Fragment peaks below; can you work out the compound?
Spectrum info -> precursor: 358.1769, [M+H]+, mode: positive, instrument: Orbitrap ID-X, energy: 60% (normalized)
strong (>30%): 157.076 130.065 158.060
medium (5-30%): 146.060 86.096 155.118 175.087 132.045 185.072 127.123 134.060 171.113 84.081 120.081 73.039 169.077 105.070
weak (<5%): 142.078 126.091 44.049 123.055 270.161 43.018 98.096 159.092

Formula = C19H23N3O4
Smiles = CC(=O)N1c2ccccc2C2(O)CC3C(=O)NC(CC(C)C)C(=O)N3C12
Name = Protubonine A
